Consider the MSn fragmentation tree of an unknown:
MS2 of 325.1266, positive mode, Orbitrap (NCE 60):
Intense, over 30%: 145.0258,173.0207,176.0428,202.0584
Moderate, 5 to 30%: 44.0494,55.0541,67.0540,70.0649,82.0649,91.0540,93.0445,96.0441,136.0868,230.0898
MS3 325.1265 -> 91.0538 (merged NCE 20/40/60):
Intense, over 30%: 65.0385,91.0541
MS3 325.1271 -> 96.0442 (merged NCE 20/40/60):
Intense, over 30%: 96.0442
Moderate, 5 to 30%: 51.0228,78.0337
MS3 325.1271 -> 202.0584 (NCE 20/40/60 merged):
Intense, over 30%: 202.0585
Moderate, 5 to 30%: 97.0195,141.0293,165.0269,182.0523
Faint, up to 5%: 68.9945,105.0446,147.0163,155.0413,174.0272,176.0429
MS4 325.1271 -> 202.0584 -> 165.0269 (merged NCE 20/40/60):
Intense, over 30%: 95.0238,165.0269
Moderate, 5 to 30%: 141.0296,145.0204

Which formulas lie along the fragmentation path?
C15H16F3N4O+ -(C10H10F3N3)-> C5H6NO+
C15H16F3N4O+ -(C7H9NO)-> C8H7F3N3+ -(FH4N)-> C8H3F2N2+
PRECURSOR_TYPE: [M+H]+. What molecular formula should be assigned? C15H15F3N4O. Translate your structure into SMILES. FC(F)(F)c1ccnc(N2CCC(COc3ccccn3)C2)n1.
